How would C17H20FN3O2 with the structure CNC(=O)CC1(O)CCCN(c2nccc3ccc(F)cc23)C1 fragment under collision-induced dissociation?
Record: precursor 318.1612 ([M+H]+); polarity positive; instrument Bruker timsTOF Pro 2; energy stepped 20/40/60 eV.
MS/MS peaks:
tall, over 30%: [146.041 [C9H5FN+], 175.067 [C10H8FN2+], 241.114 [C15H14FN2+], 300.151 [C17H19FN3O+], 318.162 [C17H21FN3O2+]]
medium, 5 to 30%: [138.092 [C8H12NO+], 163.067 [C9H8FN2+], 245.109 [C14H14FN2O+]]
